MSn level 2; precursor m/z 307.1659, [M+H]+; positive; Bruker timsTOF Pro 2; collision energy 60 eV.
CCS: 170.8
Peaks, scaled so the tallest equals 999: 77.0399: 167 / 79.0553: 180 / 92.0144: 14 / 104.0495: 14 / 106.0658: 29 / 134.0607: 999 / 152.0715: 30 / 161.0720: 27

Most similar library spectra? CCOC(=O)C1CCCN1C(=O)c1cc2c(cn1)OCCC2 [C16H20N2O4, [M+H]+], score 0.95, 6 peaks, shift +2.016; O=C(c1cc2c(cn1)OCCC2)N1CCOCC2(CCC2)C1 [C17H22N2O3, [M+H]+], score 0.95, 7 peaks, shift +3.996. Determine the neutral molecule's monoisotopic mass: 306.1580. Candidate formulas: C16H22N2O4 (+2.2 ppm), C14H19FN6O (-5.9 ppm), C15H25F2O2P (+8.5 ppm); 24 CHNOPSFCl formulas within 10 ppm. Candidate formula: C16H22N2O4. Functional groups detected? amide; methoxy; pyridine; morpholine. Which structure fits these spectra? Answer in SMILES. COCCC1COCCN1C(=O)c1cc2c(cn1)OCCC2. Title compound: 3-(2-methoxyethyl)-4-{2H,3H,4H-pyrano[2,3-c]pyridine-6-carbonyl}morpholine.
